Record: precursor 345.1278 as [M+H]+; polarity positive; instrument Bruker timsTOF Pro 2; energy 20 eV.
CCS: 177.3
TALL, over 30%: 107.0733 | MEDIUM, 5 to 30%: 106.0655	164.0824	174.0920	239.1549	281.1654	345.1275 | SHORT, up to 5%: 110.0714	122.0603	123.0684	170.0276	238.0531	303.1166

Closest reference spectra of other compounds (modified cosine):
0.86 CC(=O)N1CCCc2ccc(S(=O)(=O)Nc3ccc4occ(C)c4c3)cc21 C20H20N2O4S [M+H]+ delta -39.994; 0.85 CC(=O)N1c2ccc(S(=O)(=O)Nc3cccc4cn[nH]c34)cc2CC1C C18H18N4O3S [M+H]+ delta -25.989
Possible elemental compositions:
C18H18ClFN4 (+0.4 ppm), C13H23F2O6P (+1.4 ppm), C18H20N2O3S (+3.1 ppm), C12H23Cl2FN4O2 (+6.7 ppm), C11H21FN2O9 (-7.5 ppm); 79 CHNOPSFCl formulas within 10 ppm
Best-fit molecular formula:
C18H20N2O3S
Annotate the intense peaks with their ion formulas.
238.0531 C11H12NO3S+; 174.0920 C11H12NO+; 107.0733 C7H9N+; 106.0655 C7H8N+
How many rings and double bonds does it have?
10
Predicted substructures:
amide; aniline nitrogen; sulfonamide; benzene ring
Compound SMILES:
c1cc(C)ccc1NS(=O)(=O)c1ccc2c(c1)N(C(C)=O)CCC2
